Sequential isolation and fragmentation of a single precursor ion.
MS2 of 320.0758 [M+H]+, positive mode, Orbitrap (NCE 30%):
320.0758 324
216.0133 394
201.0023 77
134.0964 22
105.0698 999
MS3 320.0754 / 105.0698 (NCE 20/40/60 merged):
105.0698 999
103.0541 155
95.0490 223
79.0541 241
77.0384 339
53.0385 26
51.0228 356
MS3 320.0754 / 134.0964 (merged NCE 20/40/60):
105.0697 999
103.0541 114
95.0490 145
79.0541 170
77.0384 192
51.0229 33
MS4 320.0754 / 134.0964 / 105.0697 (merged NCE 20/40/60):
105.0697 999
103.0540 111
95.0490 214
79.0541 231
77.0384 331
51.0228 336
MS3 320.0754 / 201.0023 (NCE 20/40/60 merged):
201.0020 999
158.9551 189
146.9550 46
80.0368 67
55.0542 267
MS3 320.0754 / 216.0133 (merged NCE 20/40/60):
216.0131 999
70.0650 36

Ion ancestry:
C15H19BrN3+, minus C7H10BrN3 gives C8H9+
C15H19BrN3+, minus C6H7BrN2 gives C9H12N+, minus CH3N gives C8H9+
C15H19BrN3+, minus C8H9N gives C7H10BrN2+
C15H19BrN3+, minus C8H8 gives C7H11BrN3+
formula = C15H18BrN3
smiles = CC(c1ccccc1)N1CC(Cn2cc(Br)cn2)C1
